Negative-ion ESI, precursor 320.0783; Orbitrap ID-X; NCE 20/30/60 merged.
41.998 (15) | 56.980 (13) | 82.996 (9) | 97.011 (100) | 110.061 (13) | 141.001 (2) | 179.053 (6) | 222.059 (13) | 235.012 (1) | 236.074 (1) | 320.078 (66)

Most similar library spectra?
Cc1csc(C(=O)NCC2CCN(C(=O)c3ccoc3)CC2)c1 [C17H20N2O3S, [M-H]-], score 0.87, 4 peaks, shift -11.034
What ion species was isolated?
[M-H]-
Molecule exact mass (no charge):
321.0857
Best-fit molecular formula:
C16H19NO2S2
Precursor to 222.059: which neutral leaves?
C5H6S
What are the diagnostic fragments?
41.998 = cyanate
Which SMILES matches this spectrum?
Cc1csc(C(=O)NC(c2cccs2)C2CCOCC2)c1
Name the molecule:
4-methyl-N-[(oxan-4-yl)(thiophen-2-yl)methyl]thiophene-2-carboxamide
